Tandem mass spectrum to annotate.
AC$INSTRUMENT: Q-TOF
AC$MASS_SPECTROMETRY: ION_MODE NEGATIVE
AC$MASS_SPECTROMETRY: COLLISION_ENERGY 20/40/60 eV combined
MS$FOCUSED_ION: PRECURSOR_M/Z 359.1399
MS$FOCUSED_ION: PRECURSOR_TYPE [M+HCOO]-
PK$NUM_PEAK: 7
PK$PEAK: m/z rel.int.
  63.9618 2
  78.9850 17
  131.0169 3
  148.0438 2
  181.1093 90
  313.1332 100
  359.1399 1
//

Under [M+HCOO]-, neutral M equals 359.1399 - 44.9982 = 314.1417 Da.
formula_candidates=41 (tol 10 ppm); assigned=C13H22N4O3S; error=+1.4 ppm; rdbe=5
Working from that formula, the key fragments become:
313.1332 C13H21N4O3S-, loss of formic acid from the adduct (CH2O2)
181.1093 C8H13N4O-, loss of C6H10O4S
78.9850 CH3O2S-, loss of C13H20N4O3
Which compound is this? 1-(3-methyl-1,1-dioxo-1lambda6-thiolan-3-yl)-3-[1-methyl-3-(propan-2-yl)-1H-pyrazol-4-yl]urea, C13H22N4O3S, SMILES CC(C)c1nn(C)cc1NC(=O)NC1(C)CCS(=O)(=O)C1.
